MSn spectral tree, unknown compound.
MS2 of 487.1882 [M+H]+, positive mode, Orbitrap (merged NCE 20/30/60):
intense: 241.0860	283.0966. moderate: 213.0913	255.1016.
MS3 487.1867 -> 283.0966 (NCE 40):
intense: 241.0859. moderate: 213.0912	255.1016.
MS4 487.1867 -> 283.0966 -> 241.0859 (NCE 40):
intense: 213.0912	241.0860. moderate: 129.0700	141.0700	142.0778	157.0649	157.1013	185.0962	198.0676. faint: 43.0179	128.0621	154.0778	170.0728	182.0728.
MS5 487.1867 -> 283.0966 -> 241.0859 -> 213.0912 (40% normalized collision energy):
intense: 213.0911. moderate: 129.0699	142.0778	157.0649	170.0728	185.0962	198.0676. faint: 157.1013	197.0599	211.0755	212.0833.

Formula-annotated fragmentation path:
C28H27N2O6+ -(C11H12N2O2)-> C17H15O4+ -(C2H2O)-> C15H13O3+ -(CO)-> C14H13O2+
Q: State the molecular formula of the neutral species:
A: C28H26N2O6
Q: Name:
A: EiM07-28450
Q: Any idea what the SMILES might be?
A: Cc1oc2cc3oc(=O)c(CCC(=O)NC(Cc4c[nH]c5ccccc45)C(=O)O)c(C)c3cc2c1C
